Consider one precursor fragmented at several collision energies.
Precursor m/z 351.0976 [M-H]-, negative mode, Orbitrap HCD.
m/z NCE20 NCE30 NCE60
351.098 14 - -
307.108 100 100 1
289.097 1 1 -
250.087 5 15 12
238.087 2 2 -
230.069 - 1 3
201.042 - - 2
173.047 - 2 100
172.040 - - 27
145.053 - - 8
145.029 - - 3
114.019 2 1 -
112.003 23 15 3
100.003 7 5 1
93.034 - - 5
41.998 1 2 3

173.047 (C10H7NO2-) becomes the base peak at high energy, while 307.108 (C18H15N2O3-) holds that role at low energy.
formula	C19H16N2O5
smiles	Cc1nc(C(=O)NCC(=O)O)c(O)c2ccc(Oc3ccccc3)cc12
name	Roxadustat
